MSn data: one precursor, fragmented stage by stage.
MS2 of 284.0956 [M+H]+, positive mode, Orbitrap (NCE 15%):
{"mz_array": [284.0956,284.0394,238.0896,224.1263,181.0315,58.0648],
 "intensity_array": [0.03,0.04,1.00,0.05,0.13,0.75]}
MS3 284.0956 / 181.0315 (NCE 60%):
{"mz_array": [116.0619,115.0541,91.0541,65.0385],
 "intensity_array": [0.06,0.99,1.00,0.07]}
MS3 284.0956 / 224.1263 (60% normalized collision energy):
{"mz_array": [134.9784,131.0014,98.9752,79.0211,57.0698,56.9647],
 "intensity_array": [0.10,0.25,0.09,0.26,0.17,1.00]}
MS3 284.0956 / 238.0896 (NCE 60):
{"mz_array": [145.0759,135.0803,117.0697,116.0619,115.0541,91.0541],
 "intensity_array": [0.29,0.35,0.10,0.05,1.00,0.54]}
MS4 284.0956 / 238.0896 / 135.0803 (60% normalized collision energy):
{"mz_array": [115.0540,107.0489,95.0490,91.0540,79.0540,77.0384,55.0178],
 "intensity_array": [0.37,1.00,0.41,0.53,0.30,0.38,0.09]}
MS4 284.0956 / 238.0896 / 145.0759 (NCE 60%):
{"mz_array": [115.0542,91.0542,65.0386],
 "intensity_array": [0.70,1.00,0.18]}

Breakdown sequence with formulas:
C13H18NO4S+, minus C4H9NO2 gives C9H9O2S+
C13H18NO4S+, minus CH2O2 gives C12H16NO2S+
Elemental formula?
C13H17NO4S
Report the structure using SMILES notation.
CC(C(=O)O)N(C)S(=O)(=O)c1ccc2c(c1)CCC2
